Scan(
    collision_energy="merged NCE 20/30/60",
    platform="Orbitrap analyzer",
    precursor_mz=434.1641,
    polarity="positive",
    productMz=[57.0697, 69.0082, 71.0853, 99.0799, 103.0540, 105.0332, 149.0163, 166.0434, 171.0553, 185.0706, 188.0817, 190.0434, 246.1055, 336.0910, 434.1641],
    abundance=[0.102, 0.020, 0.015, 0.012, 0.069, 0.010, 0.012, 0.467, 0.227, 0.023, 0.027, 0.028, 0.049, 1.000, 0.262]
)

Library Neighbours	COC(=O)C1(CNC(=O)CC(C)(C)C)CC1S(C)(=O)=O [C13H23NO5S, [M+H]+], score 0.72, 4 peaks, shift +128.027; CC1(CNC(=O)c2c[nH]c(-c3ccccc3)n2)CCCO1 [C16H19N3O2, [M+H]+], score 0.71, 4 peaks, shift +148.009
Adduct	[M+H]+
Formula	C23H23N5O2S
Smiles	CC(C)(C)CC(=O)Nc1cc(-c2cccs2)nn1-c1nc(=O)cc(-c2ccccc2)[nH]1
